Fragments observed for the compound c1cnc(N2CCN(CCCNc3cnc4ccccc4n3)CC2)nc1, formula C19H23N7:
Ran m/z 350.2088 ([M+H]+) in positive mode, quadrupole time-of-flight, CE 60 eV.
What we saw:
102.0343/12%
122.0714/17% = C6H8N3+
129.0450/67% = C8H5N2+
131.0607/19% = C8H7N2+
145.0639/12% = C8H7N3+
148.0871/15% = C8H10N3+
158.0718/100% = C9H8N3+
186.1034/14% = C11H12N3+
